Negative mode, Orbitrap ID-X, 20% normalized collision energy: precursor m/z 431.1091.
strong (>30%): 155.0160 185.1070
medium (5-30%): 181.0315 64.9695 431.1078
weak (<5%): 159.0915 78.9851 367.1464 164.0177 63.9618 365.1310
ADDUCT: [M-H]-
NEUTRAL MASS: 432.1177
FRAGMENTS: 185.1070 C12H13N2-, 181.0315 C9H9O2S-, 159.0915 C10H11N2-, 155.0160 C7H7O2S-, 64.9695 HO2S-
FORMULA: C21H24N2O4S2
GROUPS: secondary amine, benzene ring, indole
SMILES: Cc1ccc(S(=O)(=O)C2CS(=O)(=O)CC2NCCc2c[nH]c3ccccc23)cc1
